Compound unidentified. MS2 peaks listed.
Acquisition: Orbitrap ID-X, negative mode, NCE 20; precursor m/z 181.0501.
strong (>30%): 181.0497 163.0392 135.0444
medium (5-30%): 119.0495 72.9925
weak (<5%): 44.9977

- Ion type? [M-H]-
- Enter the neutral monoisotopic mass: 182.0579
- PRECURSOR_FORMULA: C9H9O4-
- What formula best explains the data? C9H10O4
- What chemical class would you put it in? Phenylpropanoids and polyketides > Phenylpropanoic acids
- SMILES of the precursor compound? c1cc(CC(O)C(=O)O)ccc1O
- Give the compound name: (+-)-3-(4-Hydroxyphenyl)lactic acid
